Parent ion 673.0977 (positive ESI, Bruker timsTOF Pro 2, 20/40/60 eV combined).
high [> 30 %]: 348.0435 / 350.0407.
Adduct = [2M+Na]+
Formula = C15H16ClNO3S
